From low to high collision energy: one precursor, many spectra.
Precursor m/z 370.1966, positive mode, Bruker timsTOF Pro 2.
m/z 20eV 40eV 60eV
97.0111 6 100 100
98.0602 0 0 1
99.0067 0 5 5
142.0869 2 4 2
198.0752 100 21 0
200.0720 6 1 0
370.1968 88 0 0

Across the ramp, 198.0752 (C10H13FNS+) is the base peak at the low end and 97.0111 (C5H5S+) at the high end.
{"adduct": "[M+H]+", "fragments": "198.0752 C10H13FNS+, 97.0111 C5H5S+", "formula": "C18H28FN3O2S", "smiles": "CN(CC(O)CN1CCCC1=O)CC1CC(F)CN1Cc1cccs1"}
